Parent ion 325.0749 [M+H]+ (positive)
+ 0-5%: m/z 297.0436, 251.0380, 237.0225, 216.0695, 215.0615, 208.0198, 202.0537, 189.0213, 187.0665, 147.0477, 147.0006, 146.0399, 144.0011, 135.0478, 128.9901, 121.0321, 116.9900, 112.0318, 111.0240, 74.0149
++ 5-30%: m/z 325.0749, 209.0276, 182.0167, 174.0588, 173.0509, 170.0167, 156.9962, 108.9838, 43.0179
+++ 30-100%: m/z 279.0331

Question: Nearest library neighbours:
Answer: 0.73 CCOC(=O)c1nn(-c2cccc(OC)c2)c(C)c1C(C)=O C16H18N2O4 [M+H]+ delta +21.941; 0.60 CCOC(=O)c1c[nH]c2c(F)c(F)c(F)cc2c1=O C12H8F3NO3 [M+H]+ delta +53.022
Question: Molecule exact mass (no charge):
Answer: 324.0677
Question: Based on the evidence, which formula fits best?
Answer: C15H14ClFN2O3
Question: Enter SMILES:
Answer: CCOC(=O)c1nn(-c2ccc(F)cc2Cl)c(C)c1C(C)=O
Question: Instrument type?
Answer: Orbitrap ID-X, MSn scans merged into one pseudo-MS2
Question: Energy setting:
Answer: merged NCE 15/20/40/60
